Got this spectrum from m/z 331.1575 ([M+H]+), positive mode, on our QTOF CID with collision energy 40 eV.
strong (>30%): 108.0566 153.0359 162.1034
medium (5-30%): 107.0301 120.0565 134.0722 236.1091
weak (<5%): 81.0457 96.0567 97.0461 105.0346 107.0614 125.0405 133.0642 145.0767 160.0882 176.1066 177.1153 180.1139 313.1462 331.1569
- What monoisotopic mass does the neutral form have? 330.1492
- Can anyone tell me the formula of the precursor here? C17H20FN4O2+
- Which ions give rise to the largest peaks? 236.1091 C13H15FNO2+, 153.0359 C8H6FO2+, 107.0301 C7H4F+
- What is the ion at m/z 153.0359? C8H6FO2+
- What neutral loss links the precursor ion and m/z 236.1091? C4H5N3
- Which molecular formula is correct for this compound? C17H19FN4O2
- rdbe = 10
- Functional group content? amide, alcohol, aniline nitrogen, benzene ring, piperidine, aryl fluoride
- Give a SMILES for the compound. O=C(NC1CCCN(c2cccnn2)C1)c1ccc(CO)c(F)c1
